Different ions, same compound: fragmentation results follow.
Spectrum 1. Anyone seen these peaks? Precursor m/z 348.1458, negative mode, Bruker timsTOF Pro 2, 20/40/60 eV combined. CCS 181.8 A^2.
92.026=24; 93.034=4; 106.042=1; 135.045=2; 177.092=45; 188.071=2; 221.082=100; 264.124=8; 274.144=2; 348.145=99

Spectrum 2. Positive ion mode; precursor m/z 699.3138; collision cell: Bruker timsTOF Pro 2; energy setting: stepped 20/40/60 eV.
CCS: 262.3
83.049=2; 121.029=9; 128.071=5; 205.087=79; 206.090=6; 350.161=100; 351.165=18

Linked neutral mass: 349.1531 from 348.1458 as [M-H]-; 349.1533 from 699.3138 as [2M+H]+
- Which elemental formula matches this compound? C18H23NO6
- Major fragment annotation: from the [M-H]- precursor, 264.124 C14H18NO4-, 221.082 C12H13O4-, 177.092 C11H13O2-, 93.034 C6H5O-, 92.026 C6H4O-
- SMILES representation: O=C(O)CC1CN(C(=O)c2cccc(OCC3CCCO3)c2)CCO1
- Any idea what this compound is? 2-(4-{3-[(oxolan-2-yl)methoxy]benzoyl}morpholin-2-yl)acetic acid
